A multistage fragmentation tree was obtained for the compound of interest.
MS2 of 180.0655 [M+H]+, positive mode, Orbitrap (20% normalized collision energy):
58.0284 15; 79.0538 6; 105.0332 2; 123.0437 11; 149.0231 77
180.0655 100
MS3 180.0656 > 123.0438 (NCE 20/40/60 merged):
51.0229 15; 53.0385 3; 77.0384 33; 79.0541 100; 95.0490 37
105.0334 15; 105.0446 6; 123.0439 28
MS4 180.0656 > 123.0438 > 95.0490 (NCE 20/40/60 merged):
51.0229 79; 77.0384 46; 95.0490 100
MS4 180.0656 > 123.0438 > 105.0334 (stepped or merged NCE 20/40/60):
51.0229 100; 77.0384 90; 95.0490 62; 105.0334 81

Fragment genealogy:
C9H10NO3+ -(C2H3NO)-> C7H7O2+ -(CO)-> C6H7O+
C9H10NO3+ -(C2H3NO)-> C7H7O2+ -(H2O)-> C7H5O+
1. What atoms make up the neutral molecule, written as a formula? C9H9NO3
2. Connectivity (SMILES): CNC(=O)c1cccc(C(=O)O)c1
3. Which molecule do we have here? 3-(methylcarbamoyl)benzoic Acid
